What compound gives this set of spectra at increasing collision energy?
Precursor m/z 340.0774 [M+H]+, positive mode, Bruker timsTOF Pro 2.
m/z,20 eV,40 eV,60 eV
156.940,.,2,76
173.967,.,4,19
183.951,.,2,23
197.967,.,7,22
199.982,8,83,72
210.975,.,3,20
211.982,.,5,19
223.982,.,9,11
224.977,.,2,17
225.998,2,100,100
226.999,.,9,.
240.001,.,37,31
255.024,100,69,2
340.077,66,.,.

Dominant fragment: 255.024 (C9H12BrN4+) at low energy, 225.998 (C8H9BrN3+) at high energy.
Fragments	255.024 C9H12BrN4+, 225.998 C8H9BrN3+, 224.977 C7H6BrN4+, 223.982 C8H7BrN3+, 211.982 C7H7BrN3+, 199.982 C6H7BrN3+, 197.967 C6H5BrN3+, 183.951 C5H3BrN3+
Formula	C13H18BrN5O
Smiles	O=C(CN1CCN(c2ncc(Br)cn2)CC1)NC1CC1
Name	2-[4-(5-bromopyrimidin-2-yl)piperazin-1-yl]-N-cyclopropylacetamide
